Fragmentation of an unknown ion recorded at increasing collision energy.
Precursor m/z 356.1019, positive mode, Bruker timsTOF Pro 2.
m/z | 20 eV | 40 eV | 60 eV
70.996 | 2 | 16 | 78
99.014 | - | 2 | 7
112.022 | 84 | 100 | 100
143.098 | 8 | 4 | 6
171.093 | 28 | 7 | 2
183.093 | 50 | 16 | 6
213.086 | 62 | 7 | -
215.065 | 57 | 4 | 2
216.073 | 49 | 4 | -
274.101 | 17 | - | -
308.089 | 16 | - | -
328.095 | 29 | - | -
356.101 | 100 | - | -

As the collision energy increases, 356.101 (C14H19FN5OS2+) gives way to 112.022 (C5H6NS+) as the dominant ion.
{"adduct": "[M+H]+", "fragments": "215.065 C9H12FN2OS+, 213.086 C10H14FN2S+, 171.093 C8H12FN2O+, 112.022 C5H6NS+", "formula": "C14H18FN5OS2", "smiles": "n1ncc(C(=O)N(C)CC2CC(F)CN2Cc2csc(C)n2)s1"}
